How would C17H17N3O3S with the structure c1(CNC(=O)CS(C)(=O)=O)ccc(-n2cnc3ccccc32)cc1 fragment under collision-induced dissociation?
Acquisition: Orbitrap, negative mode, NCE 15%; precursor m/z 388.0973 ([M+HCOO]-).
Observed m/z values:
Medium (5-30%): 93.0010, 248.0821. Tall (>30%): 342.0909.
